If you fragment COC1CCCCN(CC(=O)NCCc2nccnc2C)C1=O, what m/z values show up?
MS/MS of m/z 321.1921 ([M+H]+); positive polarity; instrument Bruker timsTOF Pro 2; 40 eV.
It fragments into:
96.082 [15] "C6H10N+"
98.097 [44] "C6H12N+"
121.077 [5] "C7H9N2+"
128.108 [100] "C7H14NO+"
151.088 [2] "C8H11N2O+"
156.103 [21] "C8H14NO2+"
184.098 [10] "C9H14NO3+"
